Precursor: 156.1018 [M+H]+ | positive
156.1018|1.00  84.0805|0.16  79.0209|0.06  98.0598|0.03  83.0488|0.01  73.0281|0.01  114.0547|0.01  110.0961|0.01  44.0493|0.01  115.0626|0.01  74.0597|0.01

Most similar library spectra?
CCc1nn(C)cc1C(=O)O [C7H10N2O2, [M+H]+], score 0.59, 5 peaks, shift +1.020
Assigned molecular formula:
C8H13NO2
Main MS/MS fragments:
84.0805 C5H10N+
Any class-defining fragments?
84.0805 = tetrahydropyridinium (piperidine type)
What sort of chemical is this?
Organoheterocyclic compounds > Oxazinanes > Morpholines
Biosynthetic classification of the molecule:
Alkaloids > Ornithine alkaloids
Which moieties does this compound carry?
alcohol, tertiary amine, piperidine, morpholine, pyrrolidine, epoxide
Candidate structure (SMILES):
CN1C2CC(O)CC1C1OC12
Record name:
Scopine
MS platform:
Orbitrap ID-X
Energy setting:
NCE 20%
